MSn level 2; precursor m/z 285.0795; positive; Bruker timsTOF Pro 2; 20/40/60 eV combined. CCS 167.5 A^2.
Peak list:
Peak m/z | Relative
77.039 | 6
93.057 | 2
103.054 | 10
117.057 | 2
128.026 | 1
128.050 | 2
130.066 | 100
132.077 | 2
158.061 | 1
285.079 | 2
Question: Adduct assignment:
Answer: [M+H]+
Question: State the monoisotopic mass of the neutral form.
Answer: 284.0716
Question: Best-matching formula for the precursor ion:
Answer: C16H14ClN2O+
Question: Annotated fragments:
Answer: 130.066 C9H8N+; 77.039 C6H5+
Question: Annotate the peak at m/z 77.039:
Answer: C6H5+
Question: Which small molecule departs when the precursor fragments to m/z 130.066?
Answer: C7H6ClNO
Question: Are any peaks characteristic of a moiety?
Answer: 130.066 = indolylmethyl (quinolinium); 77.039 = phenyl
Question: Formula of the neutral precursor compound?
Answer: C16H13ClN2O
Question: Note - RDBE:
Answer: 11
Question: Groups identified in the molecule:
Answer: amide, benzene ring, indole, aryl chloride
Question: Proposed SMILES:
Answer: c1(CC(=O)Nc2cccc(Cl)c2)c[nH]c2ccccc12
Question: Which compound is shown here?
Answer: N-(3-chlorophenyl)-2-(1H-indol-3-yl)acetamide
